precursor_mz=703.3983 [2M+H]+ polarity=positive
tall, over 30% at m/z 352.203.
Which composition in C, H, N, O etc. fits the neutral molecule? C21H25N3O2
Calculated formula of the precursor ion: C42H51N6O4+
Fragment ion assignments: 352.203 C21H26N3O2+
Which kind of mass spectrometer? Bruker timsTOF Pro 2
CE: 20 eV
Collision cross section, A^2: 273.1
